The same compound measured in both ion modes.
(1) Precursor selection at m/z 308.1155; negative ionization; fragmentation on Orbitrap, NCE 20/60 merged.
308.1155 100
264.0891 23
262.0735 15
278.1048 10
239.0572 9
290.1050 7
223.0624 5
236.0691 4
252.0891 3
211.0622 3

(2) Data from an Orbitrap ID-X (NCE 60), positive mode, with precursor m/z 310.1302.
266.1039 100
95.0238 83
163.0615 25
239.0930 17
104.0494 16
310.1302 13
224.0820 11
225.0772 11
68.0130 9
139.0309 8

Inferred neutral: 309.1228 from 308.1155 as [M-H]-; 309.1229 from 310.1302 as [M+H]+
- Based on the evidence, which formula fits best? C16H15N5O2
- For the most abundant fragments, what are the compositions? from the [M-H]- precursor, 290.1050 C16H12N5O-; 278.1048 C15H12N5O-; 264.0891 C14H10N5O-; 262.0735 C14H8N5O-; 223.0624 C12H7N4O-
- Structure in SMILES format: O=c1nc(-c2ccccc2)[nH]c2nc(N3CCOCC3)ncc12
